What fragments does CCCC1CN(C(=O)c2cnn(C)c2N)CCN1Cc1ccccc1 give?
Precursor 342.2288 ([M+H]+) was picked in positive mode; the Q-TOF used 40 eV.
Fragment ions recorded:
BIG PEAKS (>30%):
124.051 [C5H6N3O+]
MID-SIZE PEAKS (5-30%):
91.055 [C7H7+]	219.186 [C14H23N2+]
SMALL PEAKS (<5%):
127.123 [C7H15N2+]
CCS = 187.1
